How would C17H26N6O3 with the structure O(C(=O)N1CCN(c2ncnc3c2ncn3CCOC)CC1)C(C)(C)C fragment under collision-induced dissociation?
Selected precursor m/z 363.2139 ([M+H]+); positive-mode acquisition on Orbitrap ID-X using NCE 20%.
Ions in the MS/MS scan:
{"mzs": [57.070, 220.120, 263.163, 307.153], "intensities": [4, 6, 68, 100]}
